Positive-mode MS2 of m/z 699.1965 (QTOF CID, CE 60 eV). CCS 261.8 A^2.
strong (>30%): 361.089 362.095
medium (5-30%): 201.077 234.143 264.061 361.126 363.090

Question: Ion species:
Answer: [2M+Na]+
Question: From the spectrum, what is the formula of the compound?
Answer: C16H19ClN2O4
Question: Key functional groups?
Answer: carboxylic acid; amide; benzene ring; pyrrolidine; aryl chloride
Question: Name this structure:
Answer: 1-[3-(4-chlorophenyl)-3-acetamidopropanoyl]pyrrolidine-3-carboxylic acid
Question: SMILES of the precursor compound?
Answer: CC(=O)NC(CC(=O)N1CCC(C(=O)O)C1)c1ccc(Cl)cc1
